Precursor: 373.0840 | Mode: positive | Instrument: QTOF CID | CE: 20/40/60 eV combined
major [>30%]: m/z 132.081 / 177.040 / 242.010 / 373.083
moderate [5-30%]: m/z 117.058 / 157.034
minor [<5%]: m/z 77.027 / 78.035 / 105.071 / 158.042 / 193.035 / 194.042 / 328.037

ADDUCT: [M+H]+
FORMULA: C16H15F3N2O3S
SMILES: Cc1cccc2c1CCN2S(=O)(=O)c1ccc(OCC(F)(F)F)nc1
